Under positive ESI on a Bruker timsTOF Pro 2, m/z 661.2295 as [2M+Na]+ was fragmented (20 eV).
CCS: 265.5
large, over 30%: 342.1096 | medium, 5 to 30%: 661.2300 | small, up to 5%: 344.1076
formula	C15H18ClN5O
